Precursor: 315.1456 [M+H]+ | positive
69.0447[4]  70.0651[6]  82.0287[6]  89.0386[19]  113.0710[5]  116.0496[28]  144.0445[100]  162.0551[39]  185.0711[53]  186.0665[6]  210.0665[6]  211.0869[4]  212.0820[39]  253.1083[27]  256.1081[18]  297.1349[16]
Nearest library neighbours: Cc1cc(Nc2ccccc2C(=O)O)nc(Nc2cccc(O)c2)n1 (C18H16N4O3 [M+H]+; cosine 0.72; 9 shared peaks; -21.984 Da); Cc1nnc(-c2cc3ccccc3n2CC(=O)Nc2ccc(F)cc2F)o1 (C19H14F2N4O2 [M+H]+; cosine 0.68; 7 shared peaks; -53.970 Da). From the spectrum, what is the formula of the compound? C16H18N4O3. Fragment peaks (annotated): 297.1349 C16H17N4O2+; 256.1081 C14H14N3O2+; 253.1083 C14H13N4O+; 212.0820 C12H10N3O+; 210.0665 C12H8N3O+; 186.0665 C10H8N3O+; 89.0386 C7H5+; 70.0651 C4H8N+. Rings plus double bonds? 10. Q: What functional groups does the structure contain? carboxylic acid, aniline nitrogen, benzene ring, morpholine, pyrimidine. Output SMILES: N(c1cc(C)nc(N2CCOCC2)n1)c1ccccc1C(=O)O. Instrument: Orbitrap ID-X. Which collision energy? NCE 60%.
